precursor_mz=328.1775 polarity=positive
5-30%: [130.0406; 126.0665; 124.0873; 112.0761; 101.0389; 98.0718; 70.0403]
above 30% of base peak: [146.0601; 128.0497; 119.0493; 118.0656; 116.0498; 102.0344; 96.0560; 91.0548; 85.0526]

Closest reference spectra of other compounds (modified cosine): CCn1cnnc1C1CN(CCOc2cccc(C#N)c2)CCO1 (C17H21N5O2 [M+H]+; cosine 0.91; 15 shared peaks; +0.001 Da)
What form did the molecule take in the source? [M+H]+
Formulas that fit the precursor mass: C17H21N5O2 (+2.1 ppm), C13H27ClFN3O3 (-7.0 ppm), C11H26ClN5O4 (+8.8 ppm); 30 CHNOPSFCl formulas within 10 ppm
Assigned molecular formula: C17H21N5O2
Assign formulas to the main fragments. 116.0498 C8H6N+; 102.0344 C7H4N+; 91.0548 C7H7+
For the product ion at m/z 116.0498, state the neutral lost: C9H16N4O2
In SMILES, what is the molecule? CCn1cnnc1C1CN(CCOc2ccc(C#N)cc2)CCO1
Instrument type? Bruker timsTOF Pro 2
Energy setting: 60 eV
CCS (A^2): 180.2
